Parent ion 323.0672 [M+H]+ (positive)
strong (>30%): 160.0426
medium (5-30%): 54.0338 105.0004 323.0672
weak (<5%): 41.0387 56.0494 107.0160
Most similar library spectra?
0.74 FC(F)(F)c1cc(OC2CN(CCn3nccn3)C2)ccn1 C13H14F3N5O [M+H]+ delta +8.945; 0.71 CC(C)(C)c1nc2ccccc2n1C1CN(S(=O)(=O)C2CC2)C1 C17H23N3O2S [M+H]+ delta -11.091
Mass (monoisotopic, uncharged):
322.0599
Formula:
C12H13F3N2O3S
Can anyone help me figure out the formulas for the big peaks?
160.0426 C6H10NO2S+, 105.0004 C3H5O2S+, 56.0494 C3H6N+, 54.0338 C3H4N+
SMILES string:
O=S(=O)(C1CC1)N1CC(Oc2ccnc(C(F)(F)F)c2)C1
Instrument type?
Orbitrap ID-X
CE:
NCE 20
